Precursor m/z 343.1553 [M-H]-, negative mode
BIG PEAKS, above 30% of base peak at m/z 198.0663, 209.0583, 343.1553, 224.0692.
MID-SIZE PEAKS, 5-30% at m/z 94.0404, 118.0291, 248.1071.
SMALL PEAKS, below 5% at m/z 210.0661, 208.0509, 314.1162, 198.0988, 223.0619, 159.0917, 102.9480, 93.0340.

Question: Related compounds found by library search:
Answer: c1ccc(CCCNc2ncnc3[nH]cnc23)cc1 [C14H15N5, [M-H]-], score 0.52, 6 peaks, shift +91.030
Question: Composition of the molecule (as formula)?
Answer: C21H20N4O
Question: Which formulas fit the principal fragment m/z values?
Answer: 224.0692 C12H8N4O-, 210.0661 C12H8N3O-, 209.0583 C12H7N3O-
Question: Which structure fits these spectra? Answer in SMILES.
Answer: CCc1cccc(C)c1Nc1c(-c2ccccc2O)nc2cnccn12
Question: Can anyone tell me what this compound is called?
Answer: 2-{3-[(2-ethyl-6-methylphenyl)amino]imidazo[1,2-a]pyrazin-2-yl}phenol
Question: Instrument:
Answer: Orbitrap ID-X
Question: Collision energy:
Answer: NCE 45%
